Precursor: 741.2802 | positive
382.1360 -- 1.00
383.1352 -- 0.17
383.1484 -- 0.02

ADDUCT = [2M+Na]+
FORMULA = C16H20F3N3O3
PRECURSOR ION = C32H40F6N6NaO6+
INSTRUMENT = Bruker timsTOF Pro 2
COLLISION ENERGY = stepped 20/40/60 eV
CCS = 255.9
